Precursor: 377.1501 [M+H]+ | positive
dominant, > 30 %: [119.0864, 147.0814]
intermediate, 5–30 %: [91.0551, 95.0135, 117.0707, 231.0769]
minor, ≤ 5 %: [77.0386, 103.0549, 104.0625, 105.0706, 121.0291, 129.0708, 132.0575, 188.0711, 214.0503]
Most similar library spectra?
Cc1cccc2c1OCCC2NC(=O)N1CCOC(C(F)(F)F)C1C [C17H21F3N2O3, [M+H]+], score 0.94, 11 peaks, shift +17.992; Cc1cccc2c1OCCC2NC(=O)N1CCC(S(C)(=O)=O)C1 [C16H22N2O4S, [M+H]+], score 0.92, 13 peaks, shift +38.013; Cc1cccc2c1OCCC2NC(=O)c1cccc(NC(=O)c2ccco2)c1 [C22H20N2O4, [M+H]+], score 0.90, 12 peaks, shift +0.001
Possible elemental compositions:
C12H24ClF3N6S (+1.2 ppm), C22H20N2O4 (+1.4 ppm), C19H27ClF2OS (-2.9 ppm), C10H26ClN6O5P (+9.9 ppm); 114 CHNOPSFCl formulas within 10 ppm
Neutral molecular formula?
C22H20N2O4
What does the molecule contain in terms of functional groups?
amide, benzene ring, furan
SMILES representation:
Cc1cccc2c1OCCC2NC(=O)c1ccc(NC(=O)c2ccco2)cc1
Which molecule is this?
N-(4-{[(4S)-8-methyl-3,4-dihydro-2H-1-benzopyran-4-yl]carbamoyl}phenyl)furan-2-carboxamide
Instrument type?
Bruker timsTOF Pro 2
Collision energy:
stepped 20/40/60 eV
Collision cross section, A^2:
198.9
